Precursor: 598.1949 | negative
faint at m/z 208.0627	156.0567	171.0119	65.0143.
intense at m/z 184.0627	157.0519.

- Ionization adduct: [M+HCOO]-
- Formulas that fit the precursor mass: C16H34Cl2F5N7O4 (-0.5 ppm), C26H23F4N9O (+1.0 ppm), C30H27N5O6 (+1.0 ppm), C16H34Cl2FN9O7 (+4.5 ppm); 231 CHNOPSFCl formulas within 5 ppm
- What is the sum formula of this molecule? C26H23F4N9O
- Likely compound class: Pyridines and derivatives / Pyridinecarboxylic acids and derivatives
- In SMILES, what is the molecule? N#CCC1(n2cc(-c3ncnc4[nH]ccc34)cn2)CN(C2CCN(C(=O)c3ccnc(C(F)(F)F)c3F)CC2)C1
- Compound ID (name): Itacitinib
- Instrument: Orbitrap ID-X
- Energy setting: NCE 60
